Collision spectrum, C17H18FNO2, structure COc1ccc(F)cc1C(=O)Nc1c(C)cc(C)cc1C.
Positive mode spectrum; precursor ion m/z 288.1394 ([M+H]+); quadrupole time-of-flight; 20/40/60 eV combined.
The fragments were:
75.0233, 38
77.0389, 40
82.0217, 37
95.0298, 233
97.0455, 55
110.0170, 234
119.0865, 24
138.0121, 71
153.0355, 1000
288.1398, 314
CCS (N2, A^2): 165.7
